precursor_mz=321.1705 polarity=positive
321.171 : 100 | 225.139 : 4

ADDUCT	[M+H]+
NEUTRAL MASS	320.1637
CANDIDATE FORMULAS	C11H21F5N4O (-1.0 ppm), C19H20N4O (-1.5 ppm), C12H17FN10 (+3.3 ppm); 14 CHNOPSFCl formulas within 5 ppm
FORMULA	C19H20N4O
FRAGMENTS	225.139 C15H17N2+
SMILES	c1(N2CCC(COc3cnccn3)CC2)ccnc2ccccc12
NAME	4-{4-[(pyrazin-2-yloxy)methyl]piperidin-1-yl}quinoline
INSTRUMENT	Orbitrap ID-X
COLLISION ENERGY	NCE 20%
